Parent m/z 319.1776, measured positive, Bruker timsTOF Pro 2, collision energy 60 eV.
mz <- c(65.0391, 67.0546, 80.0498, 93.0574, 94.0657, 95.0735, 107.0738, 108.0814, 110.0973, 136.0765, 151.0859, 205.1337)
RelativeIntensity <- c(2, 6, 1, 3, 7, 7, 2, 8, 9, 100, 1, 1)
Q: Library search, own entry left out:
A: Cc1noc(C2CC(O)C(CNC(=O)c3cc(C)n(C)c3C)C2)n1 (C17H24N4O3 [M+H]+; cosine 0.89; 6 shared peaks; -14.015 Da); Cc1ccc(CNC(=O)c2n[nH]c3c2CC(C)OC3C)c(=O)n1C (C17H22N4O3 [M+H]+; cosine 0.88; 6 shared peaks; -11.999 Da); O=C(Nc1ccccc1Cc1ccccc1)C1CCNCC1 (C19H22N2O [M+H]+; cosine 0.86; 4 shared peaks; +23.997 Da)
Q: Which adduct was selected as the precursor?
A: [M+H]+
Q: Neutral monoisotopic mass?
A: 318.1692
Q: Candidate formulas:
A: C8H24ClFN8O2 (+2.7 ppm), C16H22N4O3 (+3.6 ppm), C10H24F2N4O5 (-3.6 ppm), C11H23ClN8O (+6.2 ppm); 25 CHNOPSFCl formulas within 10 ppm
Q: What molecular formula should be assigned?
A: C16H22N4O3
Q: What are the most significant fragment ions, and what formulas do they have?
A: 136.0765 C8H10NO+, 110.0973 C7H12N+, 108.0814 C7H10N+, 95.0735 C6H9N+, 94.0657 C6H8N+
Q: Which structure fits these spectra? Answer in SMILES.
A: Cc1cc(C(=O)NC2COCC2Oc2cnn(C)c2)c(C)n1C
